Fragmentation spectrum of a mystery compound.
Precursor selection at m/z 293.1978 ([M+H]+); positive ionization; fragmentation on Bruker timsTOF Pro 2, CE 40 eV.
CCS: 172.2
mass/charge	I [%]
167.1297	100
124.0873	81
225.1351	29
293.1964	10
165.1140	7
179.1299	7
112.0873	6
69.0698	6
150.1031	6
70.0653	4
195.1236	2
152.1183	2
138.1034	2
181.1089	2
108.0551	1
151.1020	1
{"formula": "C15H24N4O2", "smiles": "CC(C)c1nnc2n1CCN(C(=O)COC1CCCC1)C2"}
